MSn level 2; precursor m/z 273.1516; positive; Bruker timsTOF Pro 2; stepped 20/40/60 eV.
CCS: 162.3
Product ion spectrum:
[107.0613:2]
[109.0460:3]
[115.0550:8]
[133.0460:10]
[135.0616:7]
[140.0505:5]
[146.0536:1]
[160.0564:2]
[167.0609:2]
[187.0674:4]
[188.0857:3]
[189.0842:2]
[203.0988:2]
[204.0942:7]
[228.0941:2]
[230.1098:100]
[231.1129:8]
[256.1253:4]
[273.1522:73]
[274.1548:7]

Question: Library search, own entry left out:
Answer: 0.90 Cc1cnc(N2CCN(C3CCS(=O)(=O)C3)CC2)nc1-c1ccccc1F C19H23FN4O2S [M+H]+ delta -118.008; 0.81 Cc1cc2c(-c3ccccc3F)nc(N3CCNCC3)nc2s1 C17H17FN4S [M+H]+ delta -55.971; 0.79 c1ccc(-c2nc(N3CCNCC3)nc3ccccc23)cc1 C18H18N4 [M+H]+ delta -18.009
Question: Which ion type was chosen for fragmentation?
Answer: [M+H]+
Question: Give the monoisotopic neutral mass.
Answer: 272.1437
Question: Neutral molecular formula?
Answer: C15H17FN4
Question: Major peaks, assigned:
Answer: 256.1253 C15H15FN3+, 230.1098 C13H13FN3+, 204.0942 C11H11FN3+
Question: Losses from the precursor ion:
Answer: H3N (ammonia) to 256.1253
Question: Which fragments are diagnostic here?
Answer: 109.0460 = fluorobenzyl
Question: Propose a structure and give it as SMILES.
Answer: Cc1cnc(N2CCNCC2)nc1-c1ccccc1F
